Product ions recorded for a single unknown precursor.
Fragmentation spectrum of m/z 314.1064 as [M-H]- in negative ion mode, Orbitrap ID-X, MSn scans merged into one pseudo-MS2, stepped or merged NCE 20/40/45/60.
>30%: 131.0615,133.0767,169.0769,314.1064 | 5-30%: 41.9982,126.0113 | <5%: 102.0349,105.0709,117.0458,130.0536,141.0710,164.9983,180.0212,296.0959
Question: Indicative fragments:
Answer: 41.9982 = cyanate
Question: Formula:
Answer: C17H18ClN3O
Question: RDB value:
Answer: 10
Question: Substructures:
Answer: amide; aniline nitrogen; benzene ring; aryl chloride
Question: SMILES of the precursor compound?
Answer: Clc1cccc(NC(C)C(=O)NN=C(C)c2ccccc2)c1
